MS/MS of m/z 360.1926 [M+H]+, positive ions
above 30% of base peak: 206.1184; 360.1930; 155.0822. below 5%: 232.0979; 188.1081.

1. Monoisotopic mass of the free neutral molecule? 359.1845
2. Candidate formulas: C19H25N3O4 (+2.3 ppm), C17H22FN7O (-4.6 ppm), C13H26N7O3P (+5.1 ppm), C16H29N3O4S (-7.1 ppm); 49 CHNOPSFCl formulas within 10 ppm
3. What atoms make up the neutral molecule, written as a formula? C19H25N3O4
4. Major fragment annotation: 206.1184 C12H16NO2+, 155.0822 C7H11N2O2+
5. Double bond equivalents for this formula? 9
6. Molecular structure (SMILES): O=C(O)c1ccccc1C1CCN(C(=O)NCC2CCCNC2=O)CC1
7. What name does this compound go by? 2-(1-{[(2-oxopiperidin-3-yl)methyl]carbamoyl}piperidin-4-yl)benzoic acid
8. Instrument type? Bruker timsTOF Pro 2
9. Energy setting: 20 eV
10. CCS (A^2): 191.8
